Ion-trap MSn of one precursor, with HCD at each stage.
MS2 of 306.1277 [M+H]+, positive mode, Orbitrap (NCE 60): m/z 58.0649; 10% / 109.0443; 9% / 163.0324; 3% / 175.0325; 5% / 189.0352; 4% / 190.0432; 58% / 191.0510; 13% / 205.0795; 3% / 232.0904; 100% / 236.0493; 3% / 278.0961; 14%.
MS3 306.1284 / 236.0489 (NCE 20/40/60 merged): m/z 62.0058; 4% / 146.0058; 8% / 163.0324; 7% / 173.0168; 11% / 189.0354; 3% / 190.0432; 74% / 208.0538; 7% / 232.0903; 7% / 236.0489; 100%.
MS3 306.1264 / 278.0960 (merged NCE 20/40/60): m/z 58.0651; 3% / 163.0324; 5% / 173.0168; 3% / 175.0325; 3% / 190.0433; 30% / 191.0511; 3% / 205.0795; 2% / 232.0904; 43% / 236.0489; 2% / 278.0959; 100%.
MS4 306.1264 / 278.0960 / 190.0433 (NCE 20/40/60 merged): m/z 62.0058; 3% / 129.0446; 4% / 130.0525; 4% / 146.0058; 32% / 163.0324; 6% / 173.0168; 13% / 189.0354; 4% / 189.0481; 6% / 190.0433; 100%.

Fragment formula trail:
C15H20N3O2S+, minus C5H10 gives C10H10N3O2S+
C15H20N3O2S+, minus C2H4 gives C13H16N3O2S+, minus C4H8O2 gives C9H8N3S+
Question: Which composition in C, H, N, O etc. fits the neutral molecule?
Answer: C15H19N3O2S
Question: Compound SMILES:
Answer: CCCNc1ncnc2sc3c(c12)C(C(=O)OCC)CC3
